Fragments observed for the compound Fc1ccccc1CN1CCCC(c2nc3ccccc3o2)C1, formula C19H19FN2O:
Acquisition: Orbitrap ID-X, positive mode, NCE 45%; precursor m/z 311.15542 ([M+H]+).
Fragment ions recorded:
strong (>30%): 109.04452
medium (5-30%): 146.05978 152.08675 174.09126
weak (<5%): 311.15579
